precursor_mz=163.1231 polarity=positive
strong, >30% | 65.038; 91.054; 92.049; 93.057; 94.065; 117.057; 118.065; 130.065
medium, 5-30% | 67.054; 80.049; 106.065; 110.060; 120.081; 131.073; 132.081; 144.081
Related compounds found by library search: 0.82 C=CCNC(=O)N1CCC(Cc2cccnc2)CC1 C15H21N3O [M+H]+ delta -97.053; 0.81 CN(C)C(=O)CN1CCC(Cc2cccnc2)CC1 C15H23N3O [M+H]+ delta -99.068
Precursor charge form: [M+H]+
Suggest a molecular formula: C10H14N2
Top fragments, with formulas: 118.065 C8H8N+, 117.057 C8H7N+, 92.049 C6H6N+
Superclass/class: Alkaloids and derivatives
Name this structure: 3-(piperidin-2-yl)pyridine
Give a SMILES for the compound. c1cncc(C2CCCCN2)c1
MS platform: Orbitrap ID-X
Energy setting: 60% (normalized)
